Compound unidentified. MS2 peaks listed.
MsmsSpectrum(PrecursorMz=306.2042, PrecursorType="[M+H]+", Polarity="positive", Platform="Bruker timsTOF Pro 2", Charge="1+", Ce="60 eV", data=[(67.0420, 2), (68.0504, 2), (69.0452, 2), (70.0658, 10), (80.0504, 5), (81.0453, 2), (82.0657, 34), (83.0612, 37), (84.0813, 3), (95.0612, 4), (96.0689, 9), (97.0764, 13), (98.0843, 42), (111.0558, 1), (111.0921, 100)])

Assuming [M+H]+, subtracting the adduct gives 306.2042 - 1.0073 = 305.1969 Da for the neutral.
At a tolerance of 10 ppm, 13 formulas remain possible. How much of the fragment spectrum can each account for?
C14H23N7O +1.7 ppm, 100%
C11H24FN7O2 -2.1 ppm, 100%
C12H28N5O2P -3.7 ppm, 100%
C11H27N7OS -9.4 ppm, 100%
Parsimony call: C14H23N7O (+1.7 ppm, RDBE 7) beats C11H24FN7O2, which covers the fragments equally but needs more heteroatom kinds.
Product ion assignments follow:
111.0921 C6H11N2+, loss of C8H13N5O
98.0843 C5H10N2+, loss of C9H14N5O
97.0764 C5H9N2+, loss of C9H15N5O
96.0689 C5H8N2+, loss of C9H16N5O
83.0612 C4H7N2+, loss of C10H17N5O
82.0657 C5H8N+, loss of C9H16N6O
70.0658 C4H8N+, loss of C10H16N6O
Which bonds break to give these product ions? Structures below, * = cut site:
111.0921 *CN1CCN(C)C(*)C1
98.0843 *C1CN(*)CCN1C
97.0764 *C1CN(*)CCN1C
96.0689 *C1CN(*)CCN1C
Compound: Cc1noc(C2CN(Cc3ncnn3C(C)C)CCN2C)n1; Formula: C14H23N7O
